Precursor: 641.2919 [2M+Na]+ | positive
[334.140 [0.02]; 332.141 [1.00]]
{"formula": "C15H23N3O2S", "instrument": "Bruker timsTOF Pro 2", "collision_energy": "60 eV", "ccs": "244.8"}
